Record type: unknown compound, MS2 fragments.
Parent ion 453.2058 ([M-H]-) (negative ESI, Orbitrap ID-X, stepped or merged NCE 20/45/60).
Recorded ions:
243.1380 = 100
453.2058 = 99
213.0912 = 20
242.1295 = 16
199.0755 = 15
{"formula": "C30H30O4", "name": "Biphenylindanone A", "smiles": "Cc1c(OCc2cccc(-c3ccc(C(=O)O)cc3)c2)cc2c(c1C)C(=O)C(C1CCCC1)C2"}
